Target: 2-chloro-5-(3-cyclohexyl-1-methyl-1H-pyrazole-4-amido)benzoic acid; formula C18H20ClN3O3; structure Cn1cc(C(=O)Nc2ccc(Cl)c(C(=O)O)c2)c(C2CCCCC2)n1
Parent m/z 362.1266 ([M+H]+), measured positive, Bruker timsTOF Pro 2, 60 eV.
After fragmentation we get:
strong (>30%): 95.061 [C5H7N2+] 109.040 [C5H5N2O+] 123.056 [C6H7N2O+] 132.076 173.108 [C11H13N2+]
medium (5-30%): 82.029 83.061 [C4H7N2+] 117.058 [C8H7N+] 134.024 [C7H4NO2+] 145.077 [C9H9N2+] 158.084 [C10H10N2+] 170.001 [C7H5ClNO2+]
Collision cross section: 186.6
